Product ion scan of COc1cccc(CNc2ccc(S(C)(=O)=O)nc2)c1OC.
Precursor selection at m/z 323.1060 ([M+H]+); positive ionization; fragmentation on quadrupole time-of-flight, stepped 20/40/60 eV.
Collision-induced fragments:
m/z=77.0388, I=4 <C6H5+>;
m/z=91.0545, I=18 <C7H7+>;
m/z=107.0530, I=3;
m/z=121.0650, I=3 <C8H9O+>;
m/z=123.0808, I=2 <C8H11O+>;
m/z=135.0445, I=39 <C8H7O2+>;
m/z=136.0523, I=100 <C8H8O2+>;
m/z=151.0759, I=35 <C9H11O2+>;
m/z=173.0384, I=2;
m/z=211.0865, I=2 <C13H11N2O+>;
m/z=323.1071, I=58 <C15H19N2O4S+>
